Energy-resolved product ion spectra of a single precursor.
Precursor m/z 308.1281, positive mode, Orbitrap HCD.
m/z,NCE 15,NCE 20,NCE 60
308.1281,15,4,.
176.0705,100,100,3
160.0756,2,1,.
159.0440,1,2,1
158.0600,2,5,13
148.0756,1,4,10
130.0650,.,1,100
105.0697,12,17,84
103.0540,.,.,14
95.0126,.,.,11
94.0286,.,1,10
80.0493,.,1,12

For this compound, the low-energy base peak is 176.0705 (C10H10NO2+) and the high-energy base peak is 130.0650 (C9H8N+).
ADDUCT	[M+H-H2O]+
FORMULA	C19H19NO4
SMILES	N(CC(O)c1ccc(-c2ccco2)o1)C(=O)Cc1cccc(C)c1
